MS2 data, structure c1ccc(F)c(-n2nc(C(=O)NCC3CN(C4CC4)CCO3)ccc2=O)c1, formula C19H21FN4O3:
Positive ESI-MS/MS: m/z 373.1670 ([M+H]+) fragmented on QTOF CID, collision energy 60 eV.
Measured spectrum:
	79.0552,8
	94.0663,16
	95.0303,77 (C6H4F+)
	96.0819,8 (C6H10N+)
	123.0361,47
	133.0456,100
	140.1079,8 (C8H14NO+)
	189.0467,12 (C10H6FN2O+)
Collision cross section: 197.4
